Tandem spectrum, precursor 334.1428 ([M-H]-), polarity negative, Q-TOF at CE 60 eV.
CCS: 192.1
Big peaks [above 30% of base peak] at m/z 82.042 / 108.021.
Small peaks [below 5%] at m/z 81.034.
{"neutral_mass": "335.1495", "candidate_formulas": "C19H20F3NO (+1.1 ppm), C17H17N7O (+1.8 ppm), C13H22F5NO3 (-5.7 ppm); 47 CHNOPSFCl formulas within 10 ppm", "formula": "C17H17N7O", "groups": "nitrile, urea, benzene ring, pyrazole", "smiles": "Cc1nn(-c2ccccc2)cc1NC(=O)Nc1ccn(CCC#N)n1"}
